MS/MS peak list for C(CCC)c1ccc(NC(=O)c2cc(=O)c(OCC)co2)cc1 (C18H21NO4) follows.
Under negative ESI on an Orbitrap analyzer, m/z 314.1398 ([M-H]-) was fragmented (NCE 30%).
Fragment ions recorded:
* 82.005; 6 "C4H2O2-"
* 110.000; 35 "C5H2O3-"
* 139.039; 100 "C7H7O3-"
* 314.139; 4 "C18H20NO4-"
